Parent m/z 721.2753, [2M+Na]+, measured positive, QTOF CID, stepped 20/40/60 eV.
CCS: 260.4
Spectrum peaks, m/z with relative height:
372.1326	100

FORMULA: C20H19N3O3
PRECURSOR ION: C40H38N6NaO6+
FRAGMENTS: 372.1326 C20H19N3NaO3+
RDBE: 13
